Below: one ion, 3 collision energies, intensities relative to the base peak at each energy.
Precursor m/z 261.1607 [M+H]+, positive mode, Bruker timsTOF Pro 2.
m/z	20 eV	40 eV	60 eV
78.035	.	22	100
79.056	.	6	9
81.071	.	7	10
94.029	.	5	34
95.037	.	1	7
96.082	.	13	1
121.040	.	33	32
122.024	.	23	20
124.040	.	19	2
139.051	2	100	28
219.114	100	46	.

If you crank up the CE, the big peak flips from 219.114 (C12H15N2O2+) to 78.035 (C5H4N+).
So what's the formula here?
C15H20N2O2
What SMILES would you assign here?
CC(C)Oc1ccc(C(=O)NC2CC=CCC2)cn1
